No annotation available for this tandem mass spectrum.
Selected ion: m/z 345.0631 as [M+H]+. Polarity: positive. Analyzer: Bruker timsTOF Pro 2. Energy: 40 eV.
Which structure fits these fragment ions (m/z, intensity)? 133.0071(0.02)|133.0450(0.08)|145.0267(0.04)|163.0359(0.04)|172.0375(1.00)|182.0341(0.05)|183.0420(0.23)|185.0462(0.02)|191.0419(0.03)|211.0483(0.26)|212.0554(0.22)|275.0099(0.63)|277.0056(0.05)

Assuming [M+H]+, subtracting the adduct gives 345.0631 - 1.0073 = 344.0558 Da for the neutral.
122 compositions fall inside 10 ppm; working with C13H11F3N4O2S (+1.0 ppm; RDBE 9).
Explained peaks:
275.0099 C10H6F3N2O2S+, loss of C3H6N2
211.0483 C10H6F3N2+, loss of C3H6N2O2S
145.0267 C7H4F3+, loss of C6H8N4O2S
Substructures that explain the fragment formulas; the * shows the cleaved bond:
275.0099 *S(=O)(=O)c1cnn(-c2cccc(C(F)(F)F)c2)c1
211.0483 *c1cnn(-c2cccc(C(F)(F)F)c2)c1
145.0267 *c1cccc(C(F)(F)F)c1
Correct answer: CN(CC#N)S(=O)(=O)c1cnn(-c2cccc(C(F)(F)F)c2)c1 with formula C13H11F3N4O2S
